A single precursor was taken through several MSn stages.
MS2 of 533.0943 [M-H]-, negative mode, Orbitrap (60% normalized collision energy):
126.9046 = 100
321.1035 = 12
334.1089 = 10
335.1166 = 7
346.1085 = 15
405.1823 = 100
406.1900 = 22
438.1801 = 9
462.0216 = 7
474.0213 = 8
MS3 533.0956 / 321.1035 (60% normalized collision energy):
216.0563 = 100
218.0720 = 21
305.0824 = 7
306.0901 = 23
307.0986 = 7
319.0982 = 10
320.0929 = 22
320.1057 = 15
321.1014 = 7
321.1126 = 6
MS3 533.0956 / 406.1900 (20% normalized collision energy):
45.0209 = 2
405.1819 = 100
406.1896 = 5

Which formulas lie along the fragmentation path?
C25H22IN6-, minus C5H11IN gives C20H11N5-
C25H22IN6-, minus I gives C25H22N6-
formula	C25H23IN6
name	ortho-iodoHoechst 33258
smiles	CN1CCN(c2ccc3nc(-c4ccc5nc(-c6ccccc6I)[nH]c5c4)[nH]c3c2)CC1
